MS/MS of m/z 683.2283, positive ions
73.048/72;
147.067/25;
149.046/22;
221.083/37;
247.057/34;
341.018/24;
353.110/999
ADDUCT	[2M+Na]+
FORMULA	C18H16F2N2O2
SMILES	c1cc(-c2ccc(OC)cc2F)cc(F)c1C(=O)N(C)CCC#N
INSTRUMENT	Bruker timsTOF Pro 2
COLLISION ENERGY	60 eV
CCS	251.5
